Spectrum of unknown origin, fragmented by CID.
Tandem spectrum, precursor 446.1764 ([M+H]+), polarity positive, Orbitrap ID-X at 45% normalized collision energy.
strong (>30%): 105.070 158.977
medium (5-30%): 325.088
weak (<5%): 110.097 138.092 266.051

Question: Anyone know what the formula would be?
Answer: C24H29Cl2N3O
Question: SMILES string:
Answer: Cc1ccc(CNC(=O)N2CCCC3(CCN(Cc4ccc(Cl)c(Cl)c4)C3)C2)cc1
